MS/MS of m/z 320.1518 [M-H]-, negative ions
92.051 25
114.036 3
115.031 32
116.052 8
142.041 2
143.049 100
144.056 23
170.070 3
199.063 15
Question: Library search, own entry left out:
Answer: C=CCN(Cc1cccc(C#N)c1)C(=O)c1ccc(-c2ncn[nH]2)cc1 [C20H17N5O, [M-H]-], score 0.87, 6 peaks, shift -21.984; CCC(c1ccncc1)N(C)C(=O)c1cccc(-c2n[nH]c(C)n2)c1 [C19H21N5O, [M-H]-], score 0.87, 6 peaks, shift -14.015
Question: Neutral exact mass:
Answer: 321.1590
Question: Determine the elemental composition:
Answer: C18H19N5O
Question: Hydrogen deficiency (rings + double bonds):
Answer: 12
Question: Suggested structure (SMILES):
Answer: CC(CNC(=O)c1cccc(-c2ncn[nH]2)c1)Nc1ccccc1
Question: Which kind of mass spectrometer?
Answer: Bruker timsTOF Pro 2
Question: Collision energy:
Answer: 60 eV
Question: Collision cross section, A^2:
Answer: 187.1
